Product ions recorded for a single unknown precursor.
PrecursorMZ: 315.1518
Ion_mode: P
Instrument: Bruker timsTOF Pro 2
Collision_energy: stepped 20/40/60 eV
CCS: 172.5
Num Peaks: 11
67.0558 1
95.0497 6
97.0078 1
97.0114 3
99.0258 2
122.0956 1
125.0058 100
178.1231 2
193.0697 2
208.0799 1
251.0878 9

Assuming [M+H-2H2O]+, subtracting the adduct gives 315.1518 + 35.0139 = 350.1657 Da for the neutral.
Within 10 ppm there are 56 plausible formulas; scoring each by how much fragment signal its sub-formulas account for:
C18H26N2O3S -2.2 ppm, 100%
C9H25F2N6O4P +3.9 ppm, 99%
C15H27FN2O4S -5.4 ppm, 99%
Preferred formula C18H26N2O3S -- -2.2 ppm, RDBE 7, strongest fragment support.
Taking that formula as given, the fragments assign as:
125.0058 C6H5OS+, loss of C12H18N2
95.0497 C6H7O+, loss of C12H16N2S
These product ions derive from COC(C)(C(=O)N1CCC(NC(=O)c2ccc(C)s2)CC1)C1CC1, molecular formula C18H26N2O3S.
